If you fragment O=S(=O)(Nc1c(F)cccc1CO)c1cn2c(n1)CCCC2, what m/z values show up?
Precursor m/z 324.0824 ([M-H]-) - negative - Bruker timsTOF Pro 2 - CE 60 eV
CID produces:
(80.964 14)
(89.026 86)
(108.032 12)
(109.033 81)
(110.040 100)
(120.058 13)
(121.077 37)
(142.039 16)
CCS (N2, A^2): 249.5
